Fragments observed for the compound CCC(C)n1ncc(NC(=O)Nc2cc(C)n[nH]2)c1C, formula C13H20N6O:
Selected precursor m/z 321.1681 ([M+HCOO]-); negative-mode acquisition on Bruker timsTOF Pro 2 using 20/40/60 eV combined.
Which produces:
96.0571 | 999 "C4H6N3-"
122.0360 | 991 "C5H4N3O-"
275.1630 | 843 "C13H19N6O-"
66.0358 | 48 "C4H4N-"
CCS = 182.0
